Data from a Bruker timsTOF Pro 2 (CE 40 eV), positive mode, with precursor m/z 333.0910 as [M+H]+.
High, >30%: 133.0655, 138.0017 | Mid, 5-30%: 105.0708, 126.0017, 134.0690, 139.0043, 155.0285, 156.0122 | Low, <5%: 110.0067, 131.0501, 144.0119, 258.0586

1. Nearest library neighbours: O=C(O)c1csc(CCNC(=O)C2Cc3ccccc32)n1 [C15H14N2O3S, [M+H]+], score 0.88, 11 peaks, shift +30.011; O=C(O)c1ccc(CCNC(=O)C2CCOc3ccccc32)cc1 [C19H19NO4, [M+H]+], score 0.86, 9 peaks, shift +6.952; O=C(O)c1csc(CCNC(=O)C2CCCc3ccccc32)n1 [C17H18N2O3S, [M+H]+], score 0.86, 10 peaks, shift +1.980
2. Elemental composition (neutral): C16H16N2O4S
3. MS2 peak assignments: 138.0017 C6H4NOS+; 133.0655 C9H9O+; 105.0708 C8H9+
4. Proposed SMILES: O=C(O)c1csc(CCNC(=O)C2CCOc3ccccc32)n1
